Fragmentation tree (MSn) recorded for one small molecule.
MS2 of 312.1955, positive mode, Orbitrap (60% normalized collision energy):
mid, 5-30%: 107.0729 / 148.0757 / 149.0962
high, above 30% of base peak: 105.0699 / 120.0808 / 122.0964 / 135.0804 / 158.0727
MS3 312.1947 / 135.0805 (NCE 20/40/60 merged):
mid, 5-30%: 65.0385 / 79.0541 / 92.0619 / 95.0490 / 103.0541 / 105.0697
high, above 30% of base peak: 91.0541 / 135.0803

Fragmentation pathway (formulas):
C20H26NO2+, minus C11H15NO gives C9H11O+
1. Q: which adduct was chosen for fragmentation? [M+H]+
2. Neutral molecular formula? C20H25NO2
3. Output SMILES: COc1ccc(CCCC(=O)Nc2cc(C)ccc2C)cc1C
